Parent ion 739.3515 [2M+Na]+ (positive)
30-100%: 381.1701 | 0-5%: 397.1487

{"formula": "C19H23FN4O2", "precursor_ion": "C38H46F2N8NaO4+", "instrument": "Bruker timsTOF Pro 2", "collision_energy": "stepped 20/40/60 eV", "ccs": "268.9"}
